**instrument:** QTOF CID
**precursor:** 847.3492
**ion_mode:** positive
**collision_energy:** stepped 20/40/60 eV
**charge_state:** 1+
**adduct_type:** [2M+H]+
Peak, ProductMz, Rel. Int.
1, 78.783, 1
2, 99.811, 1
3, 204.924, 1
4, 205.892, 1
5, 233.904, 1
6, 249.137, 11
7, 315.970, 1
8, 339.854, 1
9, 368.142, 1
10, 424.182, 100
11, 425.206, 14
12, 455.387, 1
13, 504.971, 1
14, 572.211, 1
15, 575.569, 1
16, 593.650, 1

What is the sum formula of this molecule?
C22H25N5O2S
Parent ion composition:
C44H51N10O4S2+
Annotated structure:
Cn1cc(C(=O)NCC2CCN(C(=O)c3cnc(Cc4ccccc4)s3)CC2)cn1
